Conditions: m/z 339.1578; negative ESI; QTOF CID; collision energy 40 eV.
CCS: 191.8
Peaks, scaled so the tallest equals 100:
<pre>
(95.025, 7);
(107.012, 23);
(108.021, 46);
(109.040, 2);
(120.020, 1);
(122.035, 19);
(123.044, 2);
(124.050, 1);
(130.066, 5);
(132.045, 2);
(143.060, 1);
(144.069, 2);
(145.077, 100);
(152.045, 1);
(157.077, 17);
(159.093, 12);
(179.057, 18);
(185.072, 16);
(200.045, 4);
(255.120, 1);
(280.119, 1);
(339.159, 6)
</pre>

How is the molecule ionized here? [M-H]-
Neutral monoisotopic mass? 340.1648
Formula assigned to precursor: C17H19N6O2-
What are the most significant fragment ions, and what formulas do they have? 185.072 C11H9N2O-; 179.057 C7H7N4O2-; 159.093 C10H11N2-; 157.077 C10H9N2-; 145.077 C9H9N2-; 122.035 C5H4N3O-; 108.021 C4H2N3O-; 95.025 C4H3N2O-
Which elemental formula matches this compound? C17H20N6O2
rdbe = 11
Groups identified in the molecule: amide; benzene ring; imidazole; pyrazole
Structural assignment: C(C(=O)Nc1cnn(CC(=O)NC)c1)n1cnc2cc(C)c(C)cc21
